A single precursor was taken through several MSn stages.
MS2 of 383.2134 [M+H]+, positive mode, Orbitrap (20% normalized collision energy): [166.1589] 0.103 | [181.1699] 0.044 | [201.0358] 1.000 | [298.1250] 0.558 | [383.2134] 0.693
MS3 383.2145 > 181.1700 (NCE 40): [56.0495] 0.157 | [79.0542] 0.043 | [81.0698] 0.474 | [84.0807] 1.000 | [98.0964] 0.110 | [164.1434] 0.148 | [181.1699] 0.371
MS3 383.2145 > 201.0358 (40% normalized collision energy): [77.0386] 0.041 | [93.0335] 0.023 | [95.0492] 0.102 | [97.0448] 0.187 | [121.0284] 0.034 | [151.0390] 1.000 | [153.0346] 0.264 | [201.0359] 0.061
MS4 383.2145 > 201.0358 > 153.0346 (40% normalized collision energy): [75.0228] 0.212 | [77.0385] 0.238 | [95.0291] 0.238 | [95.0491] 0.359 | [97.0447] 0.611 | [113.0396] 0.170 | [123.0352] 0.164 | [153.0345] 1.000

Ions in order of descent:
C20H29F2N2O3+ -(C9H8F2O3)-> C11H21N2+
C20H29F2N2O3+ -(C11H22N2)-> C9H7F2O3+ -(CHFO)-> C8H6FO2+
{"formula": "C20H28F2N2O3", "smiles": "FC(F)Oc1cc2c(cc1CNC1CCC(N3CCCCC3)CC1)OCO2"}
